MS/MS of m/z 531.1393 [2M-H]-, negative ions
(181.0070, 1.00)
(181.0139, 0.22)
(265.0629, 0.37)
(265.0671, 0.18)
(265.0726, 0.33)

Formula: C12H14N2O3S
Precursor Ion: C24H27N4O6S2-
Fragments: 181.0070 C7H5N2O2S-
Smiles: CC1(O)CC(NS(=O)(=O)c2cccc(C#N)c2)C1
Instrument: Bruker timsTOF Pro 2
Collision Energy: 40 eV
Ccs: 219.0
